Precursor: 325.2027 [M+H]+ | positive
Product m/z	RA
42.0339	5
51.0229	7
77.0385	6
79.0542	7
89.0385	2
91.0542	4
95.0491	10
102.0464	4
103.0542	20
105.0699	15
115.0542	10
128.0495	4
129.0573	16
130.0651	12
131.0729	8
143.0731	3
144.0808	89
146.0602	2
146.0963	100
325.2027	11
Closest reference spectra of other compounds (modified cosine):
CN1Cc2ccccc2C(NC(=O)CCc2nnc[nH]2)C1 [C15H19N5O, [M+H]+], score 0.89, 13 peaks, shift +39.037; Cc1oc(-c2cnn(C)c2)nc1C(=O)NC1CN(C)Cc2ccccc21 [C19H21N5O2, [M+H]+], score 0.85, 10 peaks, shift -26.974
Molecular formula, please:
C19H24N4O
Loss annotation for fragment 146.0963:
C9H13N3O
What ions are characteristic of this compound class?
77.0385 = phenyl
Anyone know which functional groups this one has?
amide; tertiary amine; benzene ring; pyrazole
Annotated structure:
c1cccc2c1C(NC(=O)c1ccnn1C1CCCC1)CN(C)C2
Instrument:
Orbitrap ID-X, MSn scans merged into one pseudo-MS2
Collision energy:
merged NCE 20/30/40/60
